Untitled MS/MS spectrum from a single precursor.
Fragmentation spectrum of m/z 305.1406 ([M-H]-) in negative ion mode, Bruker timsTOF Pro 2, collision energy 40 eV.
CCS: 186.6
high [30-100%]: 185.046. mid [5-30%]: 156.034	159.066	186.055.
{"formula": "C18H18N4O", "groups": "amide, benzene ring", "smiles": "Cc1ccc(C)c(CC(=O)Nc2cccc(-c3nnc[nH]3)c2)c1"}
